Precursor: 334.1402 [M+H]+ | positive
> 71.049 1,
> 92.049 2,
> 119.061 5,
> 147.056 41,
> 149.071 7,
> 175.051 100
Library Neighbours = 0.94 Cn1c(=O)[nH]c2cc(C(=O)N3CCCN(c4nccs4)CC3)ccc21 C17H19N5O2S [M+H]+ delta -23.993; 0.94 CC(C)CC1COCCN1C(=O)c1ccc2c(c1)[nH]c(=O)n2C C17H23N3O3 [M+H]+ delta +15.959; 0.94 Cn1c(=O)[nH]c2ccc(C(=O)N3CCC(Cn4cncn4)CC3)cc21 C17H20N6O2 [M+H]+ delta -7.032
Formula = C16H19N3O5
Fragments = 175.051 C9H7N2O2+; 149.071 C8H9N2O+; 147.056 C8H7N2O+; 119.061 C7H7N2+
Rdbe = 9
Groups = carboxylic acid; amide; benzene ring; imidazole
Smiles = Cn1c(=O)[nH]c2ccc(C(=O)NC3(CC(=O)O)CCOCC3)cc21
Name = 2-[4-(3-methyl-2-oxo-2,3-dihydro-1H-1,3-benzodiazole-5-amido)oxan-4-yl]acetic acid
Instrument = Bruker timsTOF Pro 2
Collision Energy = 40 eV
Ccs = 178.8
